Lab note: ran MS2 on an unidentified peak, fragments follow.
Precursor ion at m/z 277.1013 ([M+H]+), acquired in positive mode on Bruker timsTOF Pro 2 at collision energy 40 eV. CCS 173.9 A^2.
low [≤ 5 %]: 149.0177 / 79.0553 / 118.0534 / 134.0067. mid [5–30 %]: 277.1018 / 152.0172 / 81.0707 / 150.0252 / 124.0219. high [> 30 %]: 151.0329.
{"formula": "C14H16N2O2S", "smiles": "s1cnc2ccc(NC(=O)C3CCC(O)CC3)cc12"}
